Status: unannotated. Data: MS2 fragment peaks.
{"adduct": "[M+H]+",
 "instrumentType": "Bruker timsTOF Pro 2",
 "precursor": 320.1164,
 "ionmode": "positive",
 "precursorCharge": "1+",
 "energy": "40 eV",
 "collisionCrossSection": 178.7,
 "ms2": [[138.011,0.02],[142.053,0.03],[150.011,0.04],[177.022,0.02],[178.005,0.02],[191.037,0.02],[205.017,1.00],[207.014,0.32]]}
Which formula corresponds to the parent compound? C16H18ClN3O2
In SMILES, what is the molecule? CC1(C)CN(C(=O)c2cnn(-c3cccc(Cl)c3)c2)CCO1
